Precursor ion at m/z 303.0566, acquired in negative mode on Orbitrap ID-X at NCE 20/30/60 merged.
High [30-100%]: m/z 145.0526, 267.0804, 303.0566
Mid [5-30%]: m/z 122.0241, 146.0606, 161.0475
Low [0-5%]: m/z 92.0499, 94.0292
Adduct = [M-H]-
Fragments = 267.0804 C12H15N2O3S-, 146.0606 C9H8NO-, 92.0499 C6H6N-
Formula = C12H17ClN2O3S
Rdbe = 5
Groups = amide, sulfonamide, benzene ring
Smiles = CC(C)NS(=O)(=O)c1ccc(NC(=O)C(C)Cl)cc1
